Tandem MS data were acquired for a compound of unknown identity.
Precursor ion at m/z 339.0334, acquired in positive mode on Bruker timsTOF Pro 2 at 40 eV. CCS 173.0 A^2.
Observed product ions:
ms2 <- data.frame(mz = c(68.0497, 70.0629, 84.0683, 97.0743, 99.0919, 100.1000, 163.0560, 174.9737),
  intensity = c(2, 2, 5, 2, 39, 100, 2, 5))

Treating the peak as [M+H]+ leaves a neutral of 339.0334 - 1.0073 = 338.0261 Da.
Mass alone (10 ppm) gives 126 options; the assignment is C12H16Cl2N2O3S, error +0.8 ppm, RDBE 5.
Product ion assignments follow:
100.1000 C5H12N2+, loss of C7H5Cl2O3S
99.0919 C5H11N2+, loss of C7H6Cl2O3S
84.0683 C4H8N2+, loss of C8H9Cl2O3S
Fragment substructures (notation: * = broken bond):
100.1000 *N1CCN(C)CC1
99.0919 *N1CCN(C)CC1
84.0683 *N1CCN(*)CC1
Answer: 1-(2,5-dichloro-4-methoxybenzenesulfonyl)-4-methylpiperazine; C12H16Cl2N2O3S; COc1cc(Cl)c(S(=O)(=O)N2CCN(C)CC2)cc1Cl
